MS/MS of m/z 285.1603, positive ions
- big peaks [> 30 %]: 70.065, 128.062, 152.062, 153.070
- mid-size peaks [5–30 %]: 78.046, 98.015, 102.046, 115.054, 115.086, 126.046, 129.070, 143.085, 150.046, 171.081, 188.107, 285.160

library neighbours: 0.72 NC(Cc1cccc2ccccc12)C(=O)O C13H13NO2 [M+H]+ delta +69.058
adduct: [M+H]+
neutral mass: 284.1525
candidate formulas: C11H26Cl2N4 (-1.5 ppm), C17H20N2O2 (+1.9 ppm), C14H21FN2O3 (-2.1 ppm), C15H25O3P (-3.9 ppm), C16H25ClO2 (-4.5 ppm); 14 CHNOPSFCl formulas within 5 ppm
formula: C17H20N2O2
fragments: 153.070 C12H9+; 152.062 C12H8+; 128.062 C10H8+; 115.086 C5H11N2O+; 70.065 C4H8N+
smiles: C#CCOC1Cc2ccccc2C1NC(=O)C1CCCN1
instrument: Orbitrap ID-X, MSn scans merged into one pseudo-MS2
collision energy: NCE 20/30/40/60 merged
